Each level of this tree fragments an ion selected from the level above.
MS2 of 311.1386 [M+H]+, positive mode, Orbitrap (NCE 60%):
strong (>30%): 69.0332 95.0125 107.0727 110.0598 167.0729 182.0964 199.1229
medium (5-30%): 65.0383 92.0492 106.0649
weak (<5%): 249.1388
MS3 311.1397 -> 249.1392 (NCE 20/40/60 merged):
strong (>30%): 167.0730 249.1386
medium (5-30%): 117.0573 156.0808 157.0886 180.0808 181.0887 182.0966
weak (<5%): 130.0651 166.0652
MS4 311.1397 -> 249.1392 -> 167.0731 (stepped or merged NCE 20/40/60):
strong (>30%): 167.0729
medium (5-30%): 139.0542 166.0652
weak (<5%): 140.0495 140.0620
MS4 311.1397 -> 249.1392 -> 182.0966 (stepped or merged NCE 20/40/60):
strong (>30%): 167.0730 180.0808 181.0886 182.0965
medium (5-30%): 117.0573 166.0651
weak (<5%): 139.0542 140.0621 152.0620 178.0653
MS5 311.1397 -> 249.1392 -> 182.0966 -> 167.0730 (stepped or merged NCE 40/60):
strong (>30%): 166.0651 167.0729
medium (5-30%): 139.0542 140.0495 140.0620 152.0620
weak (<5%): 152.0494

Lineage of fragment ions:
C18H19N2O3+ -(CH2O3)-> C17H17N2+ -(C5H8N)-> C12H9N+
C18H19N2O3+ -(CH2O3)-> C17H17N2+ -(C4H5N)-> C13H12N+ -(CH3)-> C12H9N+
- Give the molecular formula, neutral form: C18H18N2O3
- Elucidated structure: Cc1ccc(Cc2ccccn2)cc1NC(=O)C1(C(=O)O)CC1
